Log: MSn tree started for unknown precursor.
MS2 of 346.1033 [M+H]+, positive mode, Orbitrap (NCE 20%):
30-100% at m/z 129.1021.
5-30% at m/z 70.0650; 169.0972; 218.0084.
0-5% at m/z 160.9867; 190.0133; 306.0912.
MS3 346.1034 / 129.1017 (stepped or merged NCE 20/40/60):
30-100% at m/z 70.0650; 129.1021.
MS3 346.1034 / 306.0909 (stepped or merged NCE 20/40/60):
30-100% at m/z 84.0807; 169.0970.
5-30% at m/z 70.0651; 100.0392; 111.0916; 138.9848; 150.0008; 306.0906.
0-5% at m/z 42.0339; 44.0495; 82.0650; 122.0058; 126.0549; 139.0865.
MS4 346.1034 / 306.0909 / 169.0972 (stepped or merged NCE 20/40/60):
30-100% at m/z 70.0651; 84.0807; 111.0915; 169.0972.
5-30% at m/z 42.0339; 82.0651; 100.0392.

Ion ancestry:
C14H18F2N3O3S+, minus C8H5F2NO2S gives C6H13N2O+
C14H18F2N3O3S+, minus F2H2 gives C14H16N3O3S+, minus C6H3NOS gives C8H13N2O2+
{"formula": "C14H17F2N3O3S", "smiles": "N(C)C(=O)C1CCCN1C(=O)CNC(=O)c1ccsc1C(F)F"}
